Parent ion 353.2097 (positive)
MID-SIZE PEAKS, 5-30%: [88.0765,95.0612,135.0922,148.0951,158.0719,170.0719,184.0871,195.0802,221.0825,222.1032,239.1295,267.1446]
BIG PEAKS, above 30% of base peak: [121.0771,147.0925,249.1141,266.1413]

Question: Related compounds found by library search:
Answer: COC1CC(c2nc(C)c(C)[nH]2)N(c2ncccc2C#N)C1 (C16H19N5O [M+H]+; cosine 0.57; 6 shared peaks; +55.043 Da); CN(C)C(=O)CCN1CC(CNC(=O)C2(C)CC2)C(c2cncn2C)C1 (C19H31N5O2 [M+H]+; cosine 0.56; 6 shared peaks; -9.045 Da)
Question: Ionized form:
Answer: [M+H]+
Question: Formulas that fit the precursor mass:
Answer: C19H24N6O (+3.6 ppm), C11H28N8O3S (+5.4 ppm), C18H31F3OS (-6.7 ppm); 36 CHNOPSFCl formulas within 10 ppm
Question: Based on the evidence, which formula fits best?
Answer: C19H24N6O
Question: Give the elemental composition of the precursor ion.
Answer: C19H25N6O+
Question: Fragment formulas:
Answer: 266.1413 C15H16N5+, 249.1141 C15H13N4+, 239.1295 C14H15N4+, 222.1032 C14H12N3+, 221.0825 C13H9N4+, 184.0871 C11H10N3+, 147.0925 C9H11N2+, 121.0771 C7H9N2+
Question: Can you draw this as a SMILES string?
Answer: N#Cc1ncccc1N1CCCC(c2[nH]ncc2CN2CCOCC2)C1
Question: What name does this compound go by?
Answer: 3-(3-{4-[(morpholin-4-yl)methyl]-1H-pyrazol-5-yl}piperidin-1-yl)pyridine-2-carbonitrile
Question: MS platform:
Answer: Bruker timsTOF Pro 2
Question: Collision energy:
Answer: 40 eV
Question: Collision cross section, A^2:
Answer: 182.8
